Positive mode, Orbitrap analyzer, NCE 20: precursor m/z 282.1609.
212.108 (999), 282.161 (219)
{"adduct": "[M+H]+", "neutral_mass": "281.1528", "formula": "C17H19N3O", "fragments": "212.108 C14H14NO+", "class": "Organic nitrogen compounds > Organonitrogen compounds > Amines", "smiles": "Cc1ccc(N(CC2=NCCN2)c2cccc(O)c2)cc1", "name": "phentolamine"}
